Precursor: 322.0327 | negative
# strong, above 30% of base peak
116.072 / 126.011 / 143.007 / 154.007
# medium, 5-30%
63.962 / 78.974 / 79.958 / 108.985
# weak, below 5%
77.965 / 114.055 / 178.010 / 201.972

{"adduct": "[M-H]-", "neutral_mass": "323.0394", "formula": "C12H15ClFNO4S", "fragments": "201.972 C7H5ClNO2S-; 143.007 C7H5ClF-; 116.072 C5H10NO2-; 114.055 C5H8NO2-; 108.985 C6H2Cl-; 79.958 O3S-; 77.965 NO2S-; 63.962 O2S-", "smiles": "CC(C)C(NS(=O)(=O)Cc1cc(Cl)ccc1F)C(=O)O", "instrument": "Bruker timsTOF Pro 2", "collision_energy": "60 eV", "ccs": "166.4"}
